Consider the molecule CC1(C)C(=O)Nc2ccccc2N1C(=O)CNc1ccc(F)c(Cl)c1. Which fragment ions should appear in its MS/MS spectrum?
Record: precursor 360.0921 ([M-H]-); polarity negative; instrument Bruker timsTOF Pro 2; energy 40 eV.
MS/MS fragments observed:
157.077:100 117.046:48 175.087:37 131.062:13 159.057:6 274.053:3 133.041:3
CCS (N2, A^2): 185.1
